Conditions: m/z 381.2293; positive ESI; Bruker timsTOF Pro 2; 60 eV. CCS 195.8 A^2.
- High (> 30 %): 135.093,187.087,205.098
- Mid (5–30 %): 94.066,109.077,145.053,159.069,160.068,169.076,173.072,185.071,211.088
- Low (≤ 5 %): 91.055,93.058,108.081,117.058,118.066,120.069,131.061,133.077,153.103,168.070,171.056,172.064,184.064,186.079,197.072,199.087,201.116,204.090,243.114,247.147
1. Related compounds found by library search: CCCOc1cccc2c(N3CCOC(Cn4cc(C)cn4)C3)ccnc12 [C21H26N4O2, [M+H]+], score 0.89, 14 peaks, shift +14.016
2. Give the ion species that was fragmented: [M+H]+
3. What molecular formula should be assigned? C22H28N4O2
4. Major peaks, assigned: 211.088 C13H11N2O+, 187.087 C11H11N2O+, 185.071 C11H9N2O+, 173.072 C10H9N2O+, 169.076 C11H9N2+, 135.093 C8H11N2+, 109.077 C6H9N2+, 94.066 C6H8N+
5. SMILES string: n1ccc(N2CCOC(Cn3nc(C)cc3C)C2)c2cccc(OCCC)c12
